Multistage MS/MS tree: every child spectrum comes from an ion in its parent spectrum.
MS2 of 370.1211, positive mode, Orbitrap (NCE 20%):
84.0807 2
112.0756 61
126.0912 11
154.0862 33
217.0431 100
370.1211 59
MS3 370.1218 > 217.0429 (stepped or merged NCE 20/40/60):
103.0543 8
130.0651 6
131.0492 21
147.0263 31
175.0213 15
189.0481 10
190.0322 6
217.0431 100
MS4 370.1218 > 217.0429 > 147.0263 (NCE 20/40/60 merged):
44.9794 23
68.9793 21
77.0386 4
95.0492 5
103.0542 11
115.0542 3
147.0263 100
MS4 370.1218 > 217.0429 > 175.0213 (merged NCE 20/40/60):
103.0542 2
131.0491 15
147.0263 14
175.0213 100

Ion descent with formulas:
C19H20N3O3S+ -(C8H11NO2)-> C11H9N2OS+ -(CH2N2)-> C10H7OS+
adduct	[M+H]+
formula	C19H19N3O3S
smiles	CC(=O)N1CCC(C(=O)Nc2nc(-c3cc4ccccc4o3)cs2)CC1
